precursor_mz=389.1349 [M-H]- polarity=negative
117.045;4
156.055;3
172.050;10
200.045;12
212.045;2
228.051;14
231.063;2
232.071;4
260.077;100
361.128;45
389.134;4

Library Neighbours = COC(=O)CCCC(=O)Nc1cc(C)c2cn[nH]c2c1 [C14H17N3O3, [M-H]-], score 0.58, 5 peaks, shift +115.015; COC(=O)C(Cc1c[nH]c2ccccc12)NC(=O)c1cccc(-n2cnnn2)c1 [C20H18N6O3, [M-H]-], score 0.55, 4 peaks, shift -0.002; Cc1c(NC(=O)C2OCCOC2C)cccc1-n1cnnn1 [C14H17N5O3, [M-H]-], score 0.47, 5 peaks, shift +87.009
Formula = C20H18N6O3
Groups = ester; amide; methoxy; benzene ring; indole
Smiles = n1nncn1-c1ccc(C(=O)NC(Cc2c[nH]c3ccccc23)C(=O)OC)cc1
Instrument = Orbitrap ID-X
Collision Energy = NCE 15
